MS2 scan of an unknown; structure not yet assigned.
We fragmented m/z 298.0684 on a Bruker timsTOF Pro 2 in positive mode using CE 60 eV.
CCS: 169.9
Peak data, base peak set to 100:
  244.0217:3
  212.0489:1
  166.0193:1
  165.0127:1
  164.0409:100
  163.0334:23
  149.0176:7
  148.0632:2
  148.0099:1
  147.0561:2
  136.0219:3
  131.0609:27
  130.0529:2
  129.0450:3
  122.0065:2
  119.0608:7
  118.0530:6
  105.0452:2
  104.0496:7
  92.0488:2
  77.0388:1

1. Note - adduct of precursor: [M+H]+
2. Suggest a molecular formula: C12H15N3O2S2
3. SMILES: n1(C)c(SCC2CC2)nc2cc(S(N)(=O)=O)ccc21
4. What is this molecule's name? 2-[(cyclopropylmethyl)sulfanyl]-1-methyl-1H-1,3-benzodiazole-5-sulfonamide
